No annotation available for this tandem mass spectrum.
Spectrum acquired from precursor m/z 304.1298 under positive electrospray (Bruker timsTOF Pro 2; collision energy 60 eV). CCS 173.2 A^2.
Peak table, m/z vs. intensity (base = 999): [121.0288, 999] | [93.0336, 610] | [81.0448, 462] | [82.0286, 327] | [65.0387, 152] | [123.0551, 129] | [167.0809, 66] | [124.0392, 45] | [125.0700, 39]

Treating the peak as [M+H]+ leaves a neutral of 304.1298 - 1.0073 = 303.1225 Da.
Searched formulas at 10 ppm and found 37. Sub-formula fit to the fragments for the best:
C12H18FN3O5 -1.7 ppm, 100%
C15H17N3O4 +2.0 ppm, 100%
C10H18ClN7O2 +4.9 ppm, 100%
Fragment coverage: C15H17N3O4 equals C12H18FN3O5. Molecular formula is C15H17N3O4 (+2.0 ppm, RDBE 9).
Annotated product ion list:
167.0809 C8H11N2O2+, loss of C7H7NO2
125.0700 C6H9N2O+, loss of C9H9NO3
124.0392 C6H6NO2+, loss of C9H12N2O2
123.0551 C6H7N2O+, loss of C9H11NO3
121.0288 C7H5O2+, loss of C8H13N3O2
93.0336 C6H5O+, loss of C9H13N3O3
82.0286 C4H4NO+, loss of C11H14N2O3
81.0448 C4H5N2+, loss of C11H13NO4
65.0387 C5H5+, loss of C10H13N3O4
Portions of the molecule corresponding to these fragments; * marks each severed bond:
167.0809 *CCNC(=O)c1c(C)noc1C
124.0392 *C(=O)c1c(C)noc1C
121.0288 *C(=O)c1ccccc1O
93.0336 *c1ccccc1O
Output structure Cc1noc(C)c1C(=O)NCCNC(=O)c1ccccc1O, formula C15H17N3O4.
Closely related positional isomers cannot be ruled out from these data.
